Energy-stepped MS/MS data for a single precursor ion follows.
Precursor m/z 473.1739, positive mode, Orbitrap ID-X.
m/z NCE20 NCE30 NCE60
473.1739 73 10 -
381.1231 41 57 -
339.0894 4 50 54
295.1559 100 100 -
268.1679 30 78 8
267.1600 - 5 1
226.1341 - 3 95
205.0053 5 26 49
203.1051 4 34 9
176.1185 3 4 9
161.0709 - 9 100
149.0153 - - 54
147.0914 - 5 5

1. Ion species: [M+H]+
2. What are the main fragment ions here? 381.1231 C21H20ClN3O2+, 339.0894 C19H16ClN2O2+, 295.1559 C17H19N4O+, 226.1341 C14H16N3+, 205.0053 C11H6ClO2+, 149.0153 C9H6Cl+
3. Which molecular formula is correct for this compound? C27H25ClN4O2
4. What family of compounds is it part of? Benzenoids > Benzene and substituted derivatives > Anilides
5. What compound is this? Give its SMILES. c1cc(-c2ccc(C(=O)N(Cc3ccccn3)c3ccc(N4CCNCC4)cc3)o2)ccc1Cl
6. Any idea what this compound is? MK2-IN-1
